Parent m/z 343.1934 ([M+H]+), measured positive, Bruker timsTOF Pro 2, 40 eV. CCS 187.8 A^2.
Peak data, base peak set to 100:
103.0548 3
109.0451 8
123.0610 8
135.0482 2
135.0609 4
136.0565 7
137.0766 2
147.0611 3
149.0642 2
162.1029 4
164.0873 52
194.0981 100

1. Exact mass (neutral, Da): 342.1856
2. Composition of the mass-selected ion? C19H24FN4O+
3. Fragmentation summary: 194.0981 C11H13FNO+, 164.0873 C10H11FN+, 136.0565 C8H7FN+, 123.0610 C8H8F+, 109.0451 C7H6F+
4. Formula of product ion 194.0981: C11H13FNO+
5. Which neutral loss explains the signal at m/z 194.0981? C8H11N3
6. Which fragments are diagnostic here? 109.0451 = fluorobenzyl
7. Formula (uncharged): C19H23FN4O
8. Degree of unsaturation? 10
9. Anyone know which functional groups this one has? tertiary amine; benzene ring; morpholine; aryl fluoride
10. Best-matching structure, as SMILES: Fc1cccc(C2CN(Cc3nnc(C4CC4)n3C3CC3)CCO2)c1
